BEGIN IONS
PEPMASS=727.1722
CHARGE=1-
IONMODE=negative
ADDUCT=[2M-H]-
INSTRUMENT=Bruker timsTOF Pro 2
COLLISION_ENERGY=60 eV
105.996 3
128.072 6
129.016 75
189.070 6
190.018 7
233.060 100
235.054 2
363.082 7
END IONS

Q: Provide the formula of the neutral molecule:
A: C14H18F2N2O5S
Q: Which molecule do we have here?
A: 1-{[2-(2,4-difluorophenoxy)ethyl]sulfamoyl}piperidine-4-carboxylic acid
Q: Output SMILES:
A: O=C(O)C1CCN(S(=O)(=O)NCCOc2ccc(F)cc2F)CC1
